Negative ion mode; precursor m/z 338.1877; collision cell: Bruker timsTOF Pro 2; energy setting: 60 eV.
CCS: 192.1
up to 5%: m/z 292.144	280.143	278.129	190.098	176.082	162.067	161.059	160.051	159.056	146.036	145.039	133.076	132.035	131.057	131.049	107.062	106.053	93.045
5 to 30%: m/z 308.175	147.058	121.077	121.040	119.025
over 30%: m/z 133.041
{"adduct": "[M-H]-", "neutral_mass": "339.1947", "precursor_ion": "C20H24N3O2-", "fragments": "308.175 C19H22N3O-; 147.058 C8H7N2O-; 133.041 C7H5N2O-; 121.077 C7H9N2-; 121.040 C6H5N2O-", "formula": "C20H25N3O2", "groups": "amide; benzene ring; pyrrolidine; pyrazole", "smiles": "O1CCC(c2n[nH]cc2C(=O)N2CCC(c3cccc(C)c3)C2)CC1"}
